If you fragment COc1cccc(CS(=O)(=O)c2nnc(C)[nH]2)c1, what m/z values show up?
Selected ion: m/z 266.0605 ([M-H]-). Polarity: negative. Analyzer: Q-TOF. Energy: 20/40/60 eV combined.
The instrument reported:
```text
66.0088=14% "C2N3-"
81.0324=7%
97.0278=3%
144.9949=81%
266.0606=100% "C11H12N3O3S-"
```
Ion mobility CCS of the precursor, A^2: 165.4
